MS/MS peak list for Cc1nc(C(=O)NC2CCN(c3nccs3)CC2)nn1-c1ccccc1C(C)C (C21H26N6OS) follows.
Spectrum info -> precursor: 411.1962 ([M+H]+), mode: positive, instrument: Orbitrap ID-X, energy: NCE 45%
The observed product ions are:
mass: 113.0166; abundance: 1000; ion: C4H5N2S+ / mass: 139.0324; abundance: 116; ion: C6H7N2S+ / mass: 155.0637; abundance: 31; ion: C7H11N2S+ / mass: 167.0637; abundance: 475; ion: C8H11N2S+ / mass: 210.0699; abundance: 23; ion: C9H12N3OS+ / mass: 246.1238; abundance: 98
